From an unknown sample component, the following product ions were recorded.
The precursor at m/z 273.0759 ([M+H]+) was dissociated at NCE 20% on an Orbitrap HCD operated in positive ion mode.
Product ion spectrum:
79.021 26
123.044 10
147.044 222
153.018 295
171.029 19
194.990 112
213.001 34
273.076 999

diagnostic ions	147.044 = coumaroyl acylium
formula	C15H12O5
np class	Shikimates and Phenylpropanoids > Flavonoids > Chalcones
groups	ketone; phenol; benzene ring
name	naringenin chalcone
smiles	O=C(C=Cc1ccc(O)cc1)c1c(O)cc(O)cc1O
